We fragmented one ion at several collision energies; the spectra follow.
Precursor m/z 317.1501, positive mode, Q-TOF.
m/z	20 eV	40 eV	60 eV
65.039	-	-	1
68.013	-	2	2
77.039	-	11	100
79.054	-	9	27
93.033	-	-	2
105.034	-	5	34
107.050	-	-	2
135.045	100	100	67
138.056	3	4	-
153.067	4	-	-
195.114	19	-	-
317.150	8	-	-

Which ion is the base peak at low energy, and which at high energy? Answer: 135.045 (C8H7O2+) and 77.039 (C6H5+), respectively.
Question: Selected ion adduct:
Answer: [M+H]+
Question: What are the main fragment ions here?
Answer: 195.114 C10H15N2O2+; 135.045 C8H7O2+; 105.034 C7H5O+; 79.054 C6H7+; 77.039 C6H5+
Question: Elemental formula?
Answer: C17H20N2O4
Question: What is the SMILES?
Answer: n1oc(C(=O)N(CC)Cc2cccc3c2OCO3)cc1C(C)C
